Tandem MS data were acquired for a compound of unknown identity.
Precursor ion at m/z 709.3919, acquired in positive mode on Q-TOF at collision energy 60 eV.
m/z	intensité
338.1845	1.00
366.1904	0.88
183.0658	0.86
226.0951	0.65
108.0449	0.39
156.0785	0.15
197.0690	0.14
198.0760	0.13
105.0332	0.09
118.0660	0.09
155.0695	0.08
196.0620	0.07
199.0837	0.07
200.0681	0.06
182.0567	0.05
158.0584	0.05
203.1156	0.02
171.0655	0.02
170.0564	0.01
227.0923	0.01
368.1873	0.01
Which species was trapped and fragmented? [2M+Na]+
Assigned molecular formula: C18H25N5O2
Q: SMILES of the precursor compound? CN(Cc1nnn(CC(O)CC2CCCC2)n1)C(=O)c1ccccc1
